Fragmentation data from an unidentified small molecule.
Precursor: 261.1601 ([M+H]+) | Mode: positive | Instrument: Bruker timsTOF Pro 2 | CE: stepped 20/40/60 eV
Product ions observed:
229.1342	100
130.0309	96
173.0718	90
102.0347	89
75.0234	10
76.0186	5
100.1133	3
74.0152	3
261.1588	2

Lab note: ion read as [M+H]+, so M = 261.1601 - 1.0073 = 260.1528 Da.
Accurate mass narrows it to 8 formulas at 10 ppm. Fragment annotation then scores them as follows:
C15H20N2O2 +1.3 ppm, 100%
C12H21FN2O3 -3.1 ppm, 50%
C8H17FN8O +7.3 ppm, 50%
Most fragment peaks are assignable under C15H20N2O2, so it is kept (+1.3 ppm, RDBE 7).
Sub-formulas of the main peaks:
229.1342 C14H17N2O+, loss of methanol (CH4O)
173.0718 C10H9N2O+, loss of C5H12O
130.0309 C8H4NO+, loss of C7H17NO
102.0347 C7H4N+, loss of C8H17NO2
75.0234 C6H3+, loss of C9H18N2O2
Which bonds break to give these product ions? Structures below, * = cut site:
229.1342 *CCN(CC(C)C)C(=O)c1cccc(C#N)c1
130.0309 *C(=O)c1cccc(C#N)c1
102.0347 *c1cccc(C#N)c1
75.0234 *c1cccc(*)c1
What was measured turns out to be COCCN(CC(C)C)C(=O)c1cccc(C#N)c1, i.e. C15H20N2O2.
